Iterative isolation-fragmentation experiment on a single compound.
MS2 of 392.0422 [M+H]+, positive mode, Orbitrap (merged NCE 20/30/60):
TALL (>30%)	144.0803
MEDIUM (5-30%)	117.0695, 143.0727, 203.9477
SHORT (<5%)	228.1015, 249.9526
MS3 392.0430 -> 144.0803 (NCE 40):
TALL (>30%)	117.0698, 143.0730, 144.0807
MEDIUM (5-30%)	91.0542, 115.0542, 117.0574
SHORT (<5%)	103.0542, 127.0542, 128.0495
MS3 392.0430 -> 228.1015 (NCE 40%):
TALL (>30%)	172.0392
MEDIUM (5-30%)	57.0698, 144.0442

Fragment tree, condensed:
C17H19BrN3OS+ -(C7H9BrN2OS)-> C10H10N+
formula: C17H18BrN3OS
class: Indoles
smiles: CC(C)c1sc(Br)nc1C(=O)NCCc1c[nH]c2ccccc12
